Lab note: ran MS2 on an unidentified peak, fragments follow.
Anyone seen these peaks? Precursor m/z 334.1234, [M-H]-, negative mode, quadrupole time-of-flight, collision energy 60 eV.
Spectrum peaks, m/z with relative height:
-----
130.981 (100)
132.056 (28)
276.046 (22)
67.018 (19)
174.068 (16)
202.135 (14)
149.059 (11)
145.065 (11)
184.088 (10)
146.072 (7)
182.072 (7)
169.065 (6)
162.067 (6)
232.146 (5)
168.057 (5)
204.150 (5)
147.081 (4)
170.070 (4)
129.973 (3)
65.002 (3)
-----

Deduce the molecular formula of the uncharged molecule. C16H21N3O3S. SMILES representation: Cc1cc(NS(=O)(=O)c2ccoc2)cnc1N1CCCCC1C.
